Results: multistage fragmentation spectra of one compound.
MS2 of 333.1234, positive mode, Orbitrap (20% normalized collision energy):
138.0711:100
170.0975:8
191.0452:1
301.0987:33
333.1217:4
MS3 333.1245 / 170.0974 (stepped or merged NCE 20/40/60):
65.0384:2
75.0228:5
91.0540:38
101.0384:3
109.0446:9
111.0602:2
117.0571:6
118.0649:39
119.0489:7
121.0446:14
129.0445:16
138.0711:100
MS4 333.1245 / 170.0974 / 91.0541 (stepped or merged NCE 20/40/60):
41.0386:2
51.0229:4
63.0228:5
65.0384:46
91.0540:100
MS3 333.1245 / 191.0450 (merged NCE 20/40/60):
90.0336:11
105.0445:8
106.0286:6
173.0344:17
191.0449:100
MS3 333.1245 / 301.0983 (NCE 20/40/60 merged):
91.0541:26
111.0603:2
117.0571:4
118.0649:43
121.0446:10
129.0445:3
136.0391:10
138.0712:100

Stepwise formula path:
C17H18FN2O4+, minus C8H5NO3 gives C9H13FNO+, minus C2H6FNO gives C7H7+
C17H18FN2O4+, minus C8H11FO gives C9H7N2O3+
C17H18FN2O4+, minus CH4O gives C16H14FN2O3+
State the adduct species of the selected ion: [M+H]+. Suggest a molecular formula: C17H17FN2O4. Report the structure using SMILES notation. C(NC(=O)Nc1ccc2c(c1)OCO2)C(OC)c1cccc(F)c1.
